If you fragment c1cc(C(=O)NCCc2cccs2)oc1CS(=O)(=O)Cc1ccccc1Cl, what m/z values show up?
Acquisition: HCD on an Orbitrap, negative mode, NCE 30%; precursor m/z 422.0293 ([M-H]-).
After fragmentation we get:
63.9622:3[O2S-] 79.9571:4[O3S-] 110.0247:4[C5H4NO2-] 125.0163:100[C7H6Cl-] 187.9706:10[C7H5ClO2S-] 188.9784:51[C7H6ClO2S-] 212.0718:3 220.0440:3[C11H10NO2S-]
